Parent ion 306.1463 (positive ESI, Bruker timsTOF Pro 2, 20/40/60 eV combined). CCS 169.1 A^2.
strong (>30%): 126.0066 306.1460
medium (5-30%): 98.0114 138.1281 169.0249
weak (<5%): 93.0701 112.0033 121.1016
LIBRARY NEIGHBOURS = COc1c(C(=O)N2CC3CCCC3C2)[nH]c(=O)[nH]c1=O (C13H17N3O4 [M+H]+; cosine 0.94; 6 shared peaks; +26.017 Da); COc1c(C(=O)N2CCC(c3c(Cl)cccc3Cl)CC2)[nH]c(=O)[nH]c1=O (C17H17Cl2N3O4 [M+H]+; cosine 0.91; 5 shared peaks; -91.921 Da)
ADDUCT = [M+H]+
FORMULA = C15H19N3O4
SMILES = COc1c(C(=O)N2CC3C4CCC(C4)C3C2)[nH]c(=O)[nH]c1=O
